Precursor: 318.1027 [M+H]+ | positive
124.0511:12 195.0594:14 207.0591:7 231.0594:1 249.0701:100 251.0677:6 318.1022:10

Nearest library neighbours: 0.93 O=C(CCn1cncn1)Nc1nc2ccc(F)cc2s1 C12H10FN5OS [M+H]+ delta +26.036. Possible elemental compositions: C9H18F2N3O5P (+0.7 ppm), C14H15N5O2S (+2.5 ppm), C11H16F5N3S (-9.7 ppm); 56 CHNOPSFCl formulas within 10 ppm. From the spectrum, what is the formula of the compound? C14H15N5O2S. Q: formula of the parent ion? C14H16N5O2S+. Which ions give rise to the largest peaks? 249.0701 C12H13N2O2S+, 207.0591 C10H11N2OS+, 195.0594 C9H11N2OS+, 124.0511 C5H6N3O+. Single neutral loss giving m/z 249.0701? C2H3N3. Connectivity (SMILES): CCOc1ccc2nc(NC(=O)CCn3cncn3)sc2c1. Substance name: N-(6-ethoxy-1,3-benzothiazol-2-yl)-3-(1H-1,2,4-triazol-1-yl)propanamide. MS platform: Bruker timsTOF Pro 2. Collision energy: 20 eV. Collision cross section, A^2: 174.3.
